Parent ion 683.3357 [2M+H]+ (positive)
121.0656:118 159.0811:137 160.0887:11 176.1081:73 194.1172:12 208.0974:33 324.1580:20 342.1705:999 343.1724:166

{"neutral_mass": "341.1627", "formula": "C20H23NO4", "fragments": "342.1705 C20H24NO4+; 159.0811 C11H11O+; 121.0656 C8H9O+", "smiles": "COc1ccc(CC(=O)N2CC(O)CC2c2cccc(OC)c2)cc1", "instrument": "Bruker timsTOF Pro 2", "collision_energy": "20/40/60 eV combined", "ccs": "264.4"}
